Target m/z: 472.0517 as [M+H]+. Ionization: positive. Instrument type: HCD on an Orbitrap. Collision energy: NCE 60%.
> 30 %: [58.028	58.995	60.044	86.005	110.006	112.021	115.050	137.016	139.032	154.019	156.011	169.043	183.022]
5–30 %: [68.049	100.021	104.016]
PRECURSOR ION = C15H18N7O5S3+
FORMULA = C15H17N7O5S3
GROUPS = carboxylic acid; amide; lactam; methoxy; nitrile; thioether
SMILES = COC1(NC(=O)CSCC#N)C(=O)N2C(C(=O)O)=C(CSc3nnnn3C)CSC21
NAME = cefmetazole
